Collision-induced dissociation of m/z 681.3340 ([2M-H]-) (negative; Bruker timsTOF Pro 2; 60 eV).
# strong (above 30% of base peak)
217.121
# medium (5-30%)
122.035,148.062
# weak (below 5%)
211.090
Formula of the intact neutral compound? C15H19N9O. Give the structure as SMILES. Cn1ncc2c(N3CCN(C(=O)NCc4cc[nH]n4)CC3)ncnc21.
